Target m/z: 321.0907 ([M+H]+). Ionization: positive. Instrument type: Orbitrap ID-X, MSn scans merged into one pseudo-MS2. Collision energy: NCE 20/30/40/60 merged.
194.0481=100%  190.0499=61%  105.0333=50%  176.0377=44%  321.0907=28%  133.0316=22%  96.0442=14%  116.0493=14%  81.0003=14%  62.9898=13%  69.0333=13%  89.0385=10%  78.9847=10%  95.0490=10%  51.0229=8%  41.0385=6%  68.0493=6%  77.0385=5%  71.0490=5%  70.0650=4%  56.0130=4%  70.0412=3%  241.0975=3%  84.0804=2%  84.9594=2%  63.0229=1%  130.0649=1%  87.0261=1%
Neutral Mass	320.0831
Candidate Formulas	C15H16N2O4S (+1.1 ppm), C9H22Cl2N4O2S (-2.0 ppm), C20H13FO3 (-4.5 ppm); 43 CHNOPSFCl formulas within 5 ppm
Formula	C15H16N2O4S
Fragments	176.0377 C6H10NO3S+, 133.0316 C5H9O2S+, 116.0493 C8H6N+, 96.0442 C5H6NO+, 81.0003 CH5O2S+
Groups	amide; sulfone; benzene ring; pyrrolidine
Smiles	CS(=O)(=O)C1CCN(C(=O)c2cc(-c3ccccc3)on2)C1
